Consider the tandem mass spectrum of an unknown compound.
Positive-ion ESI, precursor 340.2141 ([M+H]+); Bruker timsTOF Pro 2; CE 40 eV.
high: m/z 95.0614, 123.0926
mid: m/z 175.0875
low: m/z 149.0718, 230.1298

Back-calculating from [M+H]+, 340.2141 - 1.0073 yields a neutral mass of 339.2068 Da.
21 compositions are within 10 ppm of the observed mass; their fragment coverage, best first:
C16H26FN5O2 -0.7 ppm, 100%
C17H30N3O2P -2.2 ppm, 100%
C19H25N5O +2.7 ppm, 100%
C12H30N5O4P +9.7 ppm, 100%
Result: C19H25N5O (+2.7 ppm, RDBE 10). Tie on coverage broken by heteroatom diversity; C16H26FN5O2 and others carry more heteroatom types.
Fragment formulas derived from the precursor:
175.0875 C10H11N2O+, loss of C9H15N3
123.0926 C7H11N2+, loss of C12H15N3O
95.0614 C5H7N2+, loss of C14H19N3O
Compound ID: 2-{4-[2-(1-ethyl-1H-pyrazol-4-yl)ethyl]piperazin-1-yl}-5-methyl-1,3-benzoxazole; molecular formula C19H25N5O; SMILES CCn1cc(CCN2CCN(c3nc4cc(C)ccc4o3)CC2)cn1
